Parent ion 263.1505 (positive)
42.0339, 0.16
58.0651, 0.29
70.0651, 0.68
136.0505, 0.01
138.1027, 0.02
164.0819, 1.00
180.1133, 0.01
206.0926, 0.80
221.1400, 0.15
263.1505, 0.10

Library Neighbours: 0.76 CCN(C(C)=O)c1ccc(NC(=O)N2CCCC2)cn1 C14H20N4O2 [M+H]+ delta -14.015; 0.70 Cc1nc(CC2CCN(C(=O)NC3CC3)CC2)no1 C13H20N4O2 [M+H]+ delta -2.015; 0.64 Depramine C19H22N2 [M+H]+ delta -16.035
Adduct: [M+H]+
Candidate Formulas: C13H18N4O2 (+0.9 ppm), C13H26OS2 (+2.7 ppm), C10H19FN4O3 (-3.4 ppm), C8H19ClN8 (+4.2 ppm)
Formula: C13H18N4O2
Groups: amide; urea; pyridine
Smiles: CCN(C(C)=O)c1ccc(NC(=O)NC2CC2)cn1
Instrument: Orbitrap ID-X
Collision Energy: 30% (normalized)
